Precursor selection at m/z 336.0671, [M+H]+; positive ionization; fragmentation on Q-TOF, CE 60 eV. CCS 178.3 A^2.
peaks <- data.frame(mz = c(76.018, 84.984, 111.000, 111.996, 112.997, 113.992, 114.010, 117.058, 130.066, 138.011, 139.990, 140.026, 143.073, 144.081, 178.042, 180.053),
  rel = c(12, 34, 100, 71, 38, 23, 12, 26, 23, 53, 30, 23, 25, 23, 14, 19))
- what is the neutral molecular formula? C16H15Cl2N3O
- Structural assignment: O=C(NC1CCN(c2cccc(Cl)c2)C1)c1ccncc1Cl
